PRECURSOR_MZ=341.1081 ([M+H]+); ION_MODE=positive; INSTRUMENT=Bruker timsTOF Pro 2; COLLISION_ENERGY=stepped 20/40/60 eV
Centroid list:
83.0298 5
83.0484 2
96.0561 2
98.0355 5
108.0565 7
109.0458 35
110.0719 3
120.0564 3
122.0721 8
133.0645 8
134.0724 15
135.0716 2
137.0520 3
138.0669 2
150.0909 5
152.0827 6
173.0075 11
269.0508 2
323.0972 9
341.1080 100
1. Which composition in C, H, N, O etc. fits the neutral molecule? C14H17FN4O3S
2. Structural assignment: Cc1ccc(S(=O)(=O)NCC2CCC(c3ncn[nH]3)O2)cc1F
3. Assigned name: 3-fluoro-4-methyl-N-{[(2R,5S)-5-(1H-1,2,4-triazol-5-yl)oxolan-2-yl]methyl}benzene-1-sulfonamide
